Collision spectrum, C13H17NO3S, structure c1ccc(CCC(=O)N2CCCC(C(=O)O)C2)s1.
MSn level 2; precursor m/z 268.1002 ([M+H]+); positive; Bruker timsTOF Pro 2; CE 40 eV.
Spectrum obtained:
MZ=84.081|INT=83
MZ=97.011|INT=100
MZ=99.008|INT=3
MZ=111.027|INT=6
MZ=112.076|INT=48
MZ=130.087|INT=16
CCS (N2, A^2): 154.7
